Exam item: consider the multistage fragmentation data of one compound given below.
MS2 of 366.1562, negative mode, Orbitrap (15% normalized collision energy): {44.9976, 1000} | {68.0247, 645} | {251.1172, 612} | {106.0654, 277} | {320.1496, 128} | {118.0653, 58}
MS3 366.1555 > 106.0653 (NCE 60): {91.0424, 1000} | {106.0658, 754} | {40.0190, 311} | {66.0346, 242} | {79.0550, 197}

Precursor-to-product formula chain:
C19H20N5O3- -(C12H12N4O3)-> C7H8N-
1. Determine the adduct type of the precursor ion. [M+HCOO]-
2. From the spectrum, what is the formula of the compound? C18H19N5O
3. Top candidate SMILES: Cc1cccc(NC(=O)NC(Cn2nccn2)c2ccccc2)c1
